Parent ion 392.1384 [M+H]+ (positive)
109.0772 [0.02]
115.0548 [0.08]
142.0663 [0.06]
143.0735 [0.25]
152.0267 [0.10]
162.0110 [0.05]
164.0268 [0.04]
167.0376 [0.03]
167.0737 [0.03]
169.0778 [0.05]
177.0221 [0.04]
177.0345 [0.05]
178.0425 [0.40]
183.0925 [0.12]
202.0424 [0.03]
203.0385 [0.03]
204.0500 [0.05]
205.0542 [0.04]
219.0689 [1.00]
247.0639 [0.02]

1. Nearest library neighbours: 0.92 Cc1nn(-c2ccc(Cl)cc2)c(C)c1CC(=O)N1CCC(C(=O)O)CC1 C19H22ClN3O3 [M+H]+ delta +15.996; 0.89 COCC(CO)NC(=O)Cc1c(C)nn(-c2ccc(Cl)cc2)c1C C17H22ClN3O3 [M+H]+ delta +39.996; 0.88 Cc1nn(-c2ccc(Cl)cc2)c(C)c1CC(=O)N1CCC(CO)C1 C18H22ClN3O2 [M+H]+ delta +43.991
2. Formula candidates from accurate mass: C10H15F6N9O (+1.9 ppm), C19H22ClN3O4 (+3.2 ppm), C13H22F4N3O4P (+6.9 ppm), C17H21F4N3OS (-7.7 ppm), C14H25N5O4S2 (-9.4 ppm); 122 CHNOPSFCl formulas within 10 ppm
3. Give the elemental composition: C19H22ClN3O4
4. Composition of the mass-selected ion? C19H23ClN3O4+
5. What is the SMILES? Cc1nn(-c2ccc(Cl)cc2)c(C)c1CC(=O)N1CCOC(CC(=O)O)C1
6. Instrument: Bruker timsTOF Pro 2
7. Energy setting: 60 eV
8. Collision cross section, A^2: 196.8
